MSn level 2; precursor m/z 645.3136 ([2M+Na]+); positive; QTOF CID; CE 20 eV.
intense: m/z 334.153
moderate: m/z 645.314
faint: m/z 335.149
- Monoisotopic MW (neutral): 311.1634
- Give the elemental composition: C18H21N3O2
- What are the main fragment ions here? 334.153 C18H21N3NaO2+
